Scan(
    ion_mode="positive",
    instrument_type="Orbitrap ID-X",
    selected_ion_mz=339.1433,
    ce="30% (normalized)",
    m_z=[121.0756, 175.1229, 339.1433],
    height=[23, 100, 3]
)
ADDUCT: [M+H]+
FORMULA: C16H17F3N4O
FRAGMENTS: 175.1229 C11H15N2+; 121.0756 C7H9N2+
SMILES: FC(F)(F)c1ccnc(OC2CCN(Cc3ccccn3)CC2)n1
